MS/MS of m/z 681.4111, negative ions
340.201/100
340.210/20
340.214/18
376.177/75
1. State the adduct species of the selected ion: [2M-H]-
2. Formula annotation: C20H27N3O2
3. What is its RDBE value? 9
4. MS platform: Bruker timsTOF Pro 2
5. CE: 20 eV
6. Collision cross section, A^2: 262.1
